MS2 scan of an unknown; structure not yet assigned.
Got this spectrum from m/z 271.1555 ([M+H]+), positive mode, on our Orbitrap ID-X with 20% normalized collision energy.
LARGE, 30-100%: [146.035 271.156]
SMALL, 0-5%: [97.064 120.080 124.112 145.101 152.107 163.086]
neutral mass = 270.1481
precursor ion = C15H19N4O+
fragments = 152.107 C9H14NO+; 146.035 C7H4N3O+
formula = C15H18N4O
rdbe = 9
groups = amide, piperidine, pyrazole
smiles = O=C(c1cnn2ncccc12)N1CCC2(CCC2)CC1
